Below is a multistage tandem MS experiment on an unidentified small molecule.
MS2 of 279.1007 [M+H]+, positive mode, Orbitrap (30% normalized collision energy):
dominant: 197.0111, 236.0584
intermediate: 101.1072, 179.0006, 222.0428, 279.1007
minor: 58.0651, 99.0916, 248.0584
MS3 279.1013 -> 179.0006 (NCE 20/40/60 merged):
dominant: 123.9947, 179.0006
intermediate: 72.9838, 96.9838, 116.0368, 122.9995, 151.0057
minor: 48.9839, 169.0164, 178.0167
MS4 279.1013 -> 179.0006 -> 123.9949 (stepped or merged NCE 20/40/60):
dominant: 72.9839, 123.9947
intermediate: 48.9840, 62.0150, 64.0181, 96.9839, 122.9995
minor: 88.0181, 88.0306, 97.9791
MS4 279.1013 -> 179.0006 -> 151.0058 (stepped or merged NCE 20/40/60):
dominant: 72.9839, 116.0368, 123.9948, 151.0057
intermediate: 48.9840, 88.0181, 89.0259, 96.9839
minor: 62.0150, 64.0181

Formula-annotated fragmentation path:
C13H16ClN4O+ -(C5H12N2)-> C8H4ClN2O+ -(C2HNO)-> C6H3ClN+
C13H16ClN4O+ -(C5H12N2)-> C8H4ClN2O+ -(CO)-> C7H4ClN2+
1. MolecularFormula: C13H15ClN4O
2. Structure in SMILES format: CN1CCN(C(=O)c2n[nH]c3ccc(Cl)cc23)CC1
